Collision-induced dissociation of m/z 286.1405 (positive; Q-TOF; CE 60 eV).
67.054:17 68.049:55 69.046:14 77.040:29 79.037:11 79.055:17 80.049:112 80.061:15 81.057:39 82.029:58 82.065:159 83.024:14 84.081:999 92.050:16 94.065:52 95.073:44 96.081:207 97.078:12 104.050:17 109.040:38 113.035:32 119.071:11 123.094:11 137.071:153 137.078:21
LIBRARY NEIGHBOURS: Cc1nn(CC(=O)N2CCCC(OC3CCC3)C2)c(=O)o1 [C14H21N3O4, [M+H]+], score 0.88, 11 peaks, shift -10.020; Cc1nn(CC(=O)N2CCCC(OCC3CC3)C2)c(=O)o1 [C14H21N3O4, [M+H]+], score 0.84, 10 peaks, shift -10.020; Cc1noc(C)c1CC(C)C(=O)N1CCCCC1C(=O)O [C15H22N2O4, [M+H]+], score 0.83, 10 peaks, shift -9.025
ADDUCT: [M+H]+
CANDIDATE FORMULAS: C12H25ClFNOS (+1.0 ppm), C12H19N3O5 (+2.6 ppm), C11H24ClNO5 (-3.8 ppm), C7H20ClN7O3 (+5.6 ppm); 23 CHNOPSFCl formulas within 10 ppm
FORMULA: C12H19N3O5
FRAGMENTS: 96.081 C6H10N+, 95.073 C6H9N+, 94.065 C6H8N+, 84.081 C5H10N+, 82.065 C5H8N+, 82.029 C4H4NO+, 80.049 C5H6N+, 68.049 C4H6N+
SMILES: Cc1nn(CC(=O)N2CCCC(OCCO)C2)c(=O)o1
